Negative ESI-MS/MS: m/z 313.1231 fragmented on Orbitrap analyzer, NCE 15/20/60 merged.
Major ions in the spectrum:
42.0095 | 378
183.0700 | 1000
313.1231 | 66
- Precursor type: [M-H]-
- Monoisotopic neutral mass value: 314.1314
- Candidate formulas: C14H19F5O2 (-0.5 ppm), C12H24F2N2OS2 (+1.8 ppm), C14H20ClFN4O (-1.9 ppm), C15H18N6S (-3.1 ppm), C11H20F2N2O6 (+4.6 ppm); 26 CHNOPSFCl formulas within 5 ppm
- Based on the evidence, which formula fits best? C15H18N6S
- Candidate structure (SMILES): C(Sc1nnnn1C1CCCCC1)c1nc2ccccc2[nH]1
